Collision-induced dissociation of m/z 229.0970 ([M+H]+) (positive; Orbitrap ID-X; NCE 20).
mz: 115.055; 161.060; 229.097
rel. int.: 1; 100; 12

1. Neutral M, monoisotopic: 228.0899
2. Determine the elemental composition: C13H12N2O2
3. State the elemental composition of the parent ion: C13H13N2O2+
4. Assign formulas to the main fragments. 161.060 C10H9O2+
5. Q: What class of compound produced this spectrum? Cinnamic acids and derivatives / Cinnamic acids
6. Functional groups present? carboxylic acid; benzene ring; imidazole
7. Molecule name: ozagrel
8. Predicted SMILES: O=C(O)C=Cc1ccc(Cn2ccnc2)cc1
